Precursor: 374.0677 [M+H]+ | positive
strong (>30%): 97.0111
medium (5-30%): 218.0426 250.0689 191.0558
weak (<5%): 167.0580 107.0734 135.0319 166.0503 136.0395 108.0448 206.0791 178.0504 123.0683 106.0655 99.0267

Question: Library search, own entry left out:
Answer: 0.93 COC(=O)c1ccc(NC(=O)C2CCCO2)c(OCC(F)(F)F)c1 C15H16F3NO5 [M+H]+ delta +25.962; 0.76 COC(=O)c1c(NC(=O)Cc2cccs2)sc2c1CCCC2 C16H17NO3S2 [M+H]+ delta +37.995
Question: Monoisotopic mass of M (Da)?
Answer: 373.0596
Question: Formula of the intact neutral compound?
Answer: C16H14F3NO4S
Question: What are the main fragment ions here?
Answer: 250.0689 C10H11F3NO3+; 218.0426 C9H7F3NO2+; 167.0580 C8H9NO3+; 97.0111 C5H5S+
Question: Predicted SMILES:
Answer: COC(=O)c1ccc(NC(=O)Cc2ccsc2)c(OCC(F)(F)F)c1
Question: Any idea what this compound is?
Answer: methyl 4-[2-(thiophen-3-yl)acetamido]-3-(2,2,2-trifluoroethoxy)benzoate
Question: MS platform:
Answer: Bruker timsTOF Pro 2
Question: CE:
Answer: 40 eV
Question: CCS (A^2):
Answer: 181.8
